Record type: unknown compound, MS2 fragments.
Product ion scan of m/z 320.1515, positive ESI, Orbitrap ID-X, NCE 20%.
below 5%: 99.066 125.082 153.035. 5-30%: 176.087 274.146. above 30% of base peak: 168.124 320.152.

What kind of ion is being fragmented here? [M+H]+
Mass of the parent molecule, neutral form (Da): 319.1445
The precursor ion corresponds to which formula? C15H19FN5O2+
Main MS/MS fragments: 274.146 C14H17FN5+, 176.087 C11H11FN+, 168.124 C7H14N5+, 99.066 C3H7N4+
Assign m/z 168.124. C7H14N5+
What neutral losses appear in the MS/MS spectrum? CH2O2 (formic acid (or H2O + CO)) to 274.146
Neutral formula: C15H18FN5O2
Index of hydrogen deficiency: 9
Groups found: carboxylic acid, tertiary amine, benzene ring, piperazine, aryl fluoride
Annotation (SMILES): Cn1cnnc1N1CCN(C(C(=O)O)c2ccc(F)cc2)CC1
